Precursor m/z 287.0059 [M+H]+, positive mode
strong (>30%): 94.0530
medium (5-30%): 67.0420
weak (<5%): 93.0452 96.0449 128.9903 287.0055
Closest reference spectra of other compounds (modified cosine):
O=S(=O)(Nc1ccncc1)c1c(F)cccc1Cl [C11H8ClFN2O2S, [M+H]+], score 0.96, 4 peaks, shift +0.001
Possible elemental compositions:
C11H8ClFN2O2S (+2.5 ppm), C7H6F4N4S2 (+5.7 ppm), C10H3N6O3P (-6.3 ppm), C11H3ClN6O2 (-6.9 ppm), C7H12FN2O3PS2 (-8.7 ppm); 60 CHNOPSFCl formulas within 10 ppm
Which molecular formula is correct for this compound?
C11H8ClFN2O2S
Fragment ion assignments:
94.0530 C5H6N2+; 93.0452 C5H5N2+
Tentative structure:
O=S(=O)(Nc1ccncc1)c1cc(F)cc(Cl)c1
Instrument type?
Bruker timsTOF Pro 2
Collision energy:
40 eV
Collision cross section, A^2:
163.4
